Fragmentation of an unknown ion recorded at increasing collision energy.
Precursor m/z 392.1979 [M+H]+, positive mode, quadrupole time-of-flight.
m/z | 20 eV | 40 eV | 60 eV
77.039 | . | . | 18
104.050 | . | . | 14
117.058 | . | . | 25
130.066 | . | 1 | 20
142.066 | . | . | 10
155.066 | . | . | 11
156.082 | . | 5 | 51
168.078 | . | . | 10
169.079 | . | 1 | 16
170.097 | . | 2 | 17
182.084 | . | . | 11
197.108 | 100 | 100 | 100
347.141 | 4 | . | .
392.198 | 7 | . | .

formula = C23H25N3O3
smiles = COc1cccc(C(=O)N(C)C)c1OCc1nn(-c2ccccc2)c2c1CCC2
